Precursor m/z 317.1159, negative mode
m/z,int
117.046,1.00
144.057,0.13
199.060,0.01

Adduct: [M-H]-
Formula: C17H14N6O
Fragments: 144.057 C8H6N3-, 117.046 C7H5N2-
Groups: amide; benzene ring; pyridine; pyrazole
Name: N-{[2-(1H-pyrazol-1-yl)pyridin-4-yl]methyl}-1H-indazole-3-carboxamide
Smiles: c12ccccc1[nH]nc2C(=O)NCc1ccnc(-n2cccn2)c1
Instrument: Bruker timsTOF Pro 2
Collision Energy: 40 eV
Ccs: 181.7
